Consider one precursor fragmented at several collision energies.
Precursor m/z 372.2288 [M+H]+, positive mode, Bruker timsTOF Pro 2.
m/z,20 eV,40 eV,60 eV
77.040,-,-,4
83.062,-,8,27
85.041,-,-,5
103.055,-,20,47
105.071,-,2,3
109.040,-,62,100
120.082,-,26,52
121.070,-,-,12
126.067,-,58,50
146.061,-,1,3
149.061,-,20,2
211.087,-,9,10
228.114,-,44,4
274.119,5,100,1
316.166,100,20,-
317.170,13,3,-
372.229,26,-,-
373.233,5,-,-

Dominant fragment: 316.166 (C17H22N3O3+) at low energy, 109.040 (C5H5N2O+) at high energy.
Question: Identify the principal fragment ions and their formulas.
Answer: 316.166 C17H22N3O3+, 274.119 C14H16N3O3+, 228.114 C13H14N3O+, 211.087 C13H11N2O+, 149.061 C9H9O2+, 126.067 C5H8N3O+, 120.082 C8H10N+, 109.040 C5H5N2O+
Question: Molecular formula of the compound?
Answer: C21H29N3O3
Question: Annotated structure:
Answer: c1(C(C)(NC(=O)c2cn(C(C)C)nc2C)C(=O)OC(C)(C)C)ccccc1
